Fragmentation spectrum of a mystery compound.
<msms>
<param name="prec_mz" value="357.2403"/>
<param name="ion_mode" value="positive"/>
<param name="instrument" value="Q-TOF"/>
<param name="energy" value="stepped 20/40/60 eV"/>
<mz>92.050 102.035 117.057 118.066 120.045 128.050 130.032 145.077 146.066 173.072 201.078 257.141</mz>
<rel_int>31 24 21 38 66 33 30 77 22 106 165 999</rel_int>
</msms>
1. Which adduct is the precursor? [M+H]+
2. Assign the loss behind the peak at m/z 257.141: C5H12N2
3. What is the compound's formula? C19H28N6O
4. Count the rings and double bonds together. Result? 9
5. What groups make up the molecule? amide, tertiary amine, aniline nitrogen, benzene ring, piperazine
6. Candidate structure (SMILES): CN1CCN(C(=O)c2ccc(NCc3cn(C(C)(C)C)nn3)cc2)CC1
